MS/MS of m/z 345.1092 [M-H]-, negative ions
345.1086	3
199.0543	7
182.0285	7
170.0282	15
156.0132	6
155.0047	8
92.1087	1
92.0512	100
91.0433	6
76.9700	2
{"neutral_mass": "346.1163", "formula": "C15H20F2N2O3S", "fragments": "199.0543 C8H11N2O2S-; 182.0285 C8H8NO2S-; 170.0282 C7H8NO2S-", "smiles": "O=C(NCCS(=O)(=O)Nc1ccccc1)C1CCC(F)(F)CC1", "instrument": "Bruker timsTOF Pro 2", "collision_energy": "40 eV", "ccs": "176.3"}
